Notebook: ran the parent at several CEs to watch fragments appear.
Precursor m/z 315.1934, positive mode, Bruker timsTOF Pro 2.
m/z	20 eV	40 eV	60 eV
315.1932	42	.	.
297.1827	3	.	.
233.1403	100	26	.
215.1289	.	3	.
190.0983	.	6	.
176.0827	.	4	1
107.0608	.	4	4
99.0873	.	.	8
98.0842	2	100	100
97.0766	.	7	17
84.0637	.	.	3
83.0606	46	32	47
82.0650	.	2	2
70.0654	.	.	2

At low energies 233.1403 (C12H17N4O+) dominates the spectrum; 98.0842 (C5H10N2+) does so at high energies.
{"adduct": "[M+H]+", "fragments": "233.1403 C12H17N4O+, 98.0842 C5H10N2+, 97.0766 C5H9N2+, 83.0606 C4H7N2+", "formula": "C16H22N6O", "smiles": "Cc1cc(C(=O)N2CCN(C)C(c3nccn3C)C2)nc(C)n1"}
